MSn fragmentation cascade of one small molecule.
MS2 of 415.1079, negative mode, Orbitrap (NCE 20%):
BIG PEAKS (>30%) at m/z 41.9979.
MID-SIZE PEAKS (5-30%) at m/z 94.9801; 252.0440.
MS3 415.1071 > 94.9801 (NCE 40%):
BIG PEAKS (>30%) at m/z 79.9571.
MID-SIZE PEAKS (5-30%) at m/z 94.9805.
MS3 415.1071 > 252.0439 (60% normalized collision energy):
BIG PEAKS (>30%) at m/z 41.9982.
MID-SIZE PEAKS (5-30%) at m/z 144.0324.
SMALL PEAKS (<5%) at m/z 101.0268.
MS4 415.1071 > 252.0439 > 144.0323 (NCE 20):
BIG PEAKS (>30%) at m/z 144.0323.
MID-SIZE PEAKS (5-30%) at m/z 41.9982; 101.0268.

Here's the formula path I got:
C19H19N4O5S- -(C9H9NO2)-> C10H10N3O3S- -(C2H6NO2S)-> C8H4N2O-
adduct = [M-H]-
formula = C19H20N4O5S
name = 5-[4-(DIMETHYLSULFAMOYL)PHENYL]-N-[(2-METHOXYPHENYL)METHYL]-1,3,4-OXADIAZOLE-2-CARBOXAMIDE
smiles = COc1ccccc1CNC(=O)c1nnc(-c2ccc(S(=O)(=O)N(C)C)cc2)o1
